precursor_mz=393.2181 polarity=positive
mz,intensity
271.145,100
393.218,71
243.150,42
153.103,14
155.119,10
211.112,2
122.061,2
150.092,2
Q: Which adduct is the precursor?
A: [M+H]+
Q: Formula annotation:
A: C24H28N2O3
Q: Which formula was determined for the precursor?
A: C24H29N2O3+
Q: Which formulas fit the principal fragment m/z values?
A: 271.145 C16H19N2O2+, 243.150 C15H19N2O+, 155.119 C8H15N2O+, 153.103 C8H13N2O+
Q: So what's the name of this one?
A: 7-[2-(2-ethylphenoxy)-2-phenylacetyl]-2,7-diazaspiro[4.5]decan-3-one
Q: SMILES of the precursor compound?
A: CCc1ccccc1OC(C(=O)N1CCCC2(CNC(=O)C2)C1)c1ccccc1
Q: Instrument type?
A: Bruker timsTOF Pro 2
Q: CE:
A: 20 eV
Q: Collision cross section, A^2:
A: 196.5
